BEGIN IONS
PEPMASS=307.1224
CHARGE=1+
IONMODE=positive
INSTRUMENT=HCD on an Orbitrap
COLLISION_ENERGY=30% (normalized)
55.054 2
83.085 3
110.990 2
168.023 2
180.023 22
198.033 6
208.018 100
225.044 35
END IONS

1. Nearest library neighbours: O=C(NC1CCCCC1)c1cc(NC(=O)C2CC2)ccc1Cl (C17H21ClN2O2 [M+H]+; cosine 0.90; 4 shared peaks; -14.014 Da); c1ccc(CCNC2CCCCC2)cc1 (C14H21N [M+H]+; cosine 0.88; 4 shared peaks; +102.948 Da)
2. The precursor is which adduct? [M+H]+
3. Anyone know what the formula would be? C14H18N4O2S
4. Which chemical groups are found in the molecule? amide, thioether, furan
5. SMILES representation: C(N)(=O)CSc1nnc(-c2ccco2)n1C1CCCCC1
